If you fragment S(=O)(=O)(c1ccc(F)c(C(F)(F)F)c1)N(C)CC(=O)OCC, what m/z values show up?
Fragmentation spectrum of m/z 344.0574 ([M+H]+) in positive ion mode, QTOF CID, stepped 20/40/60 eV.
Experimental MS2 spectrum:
strong (>30%): 163.0175 226.9803 270.0211 [C9H8F4NO2S+]
medium (5-30%): 113.0026 191.0232
weak (<5%): 113.0142 210.0071
CCS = 238.5
